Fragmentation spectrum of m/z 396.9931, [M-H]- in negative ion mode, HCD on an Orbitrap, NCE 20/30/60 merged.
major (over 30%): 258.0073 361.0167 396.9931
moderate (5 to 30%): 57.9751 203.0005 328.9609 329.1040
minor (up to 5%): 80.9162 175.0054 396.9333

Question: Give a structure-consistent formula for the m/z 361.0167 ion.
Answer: C15H10ClN4O3S-
Question: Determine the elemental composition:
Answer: C15H12Cl2N4O3S
Question: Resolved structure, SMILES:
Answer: c1ccc(Cl)c(-c2noc(C)c2C(=O)Nc2nnc(COC)s2)c1Cl
Question: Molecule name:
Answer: 3-(2,6-dichlorophenyl)-N-[5-(methoxymethyl)-1,3,4-thiadiazol-2-yl]-5-methyl-1,2-oxazole-4-carboxamide
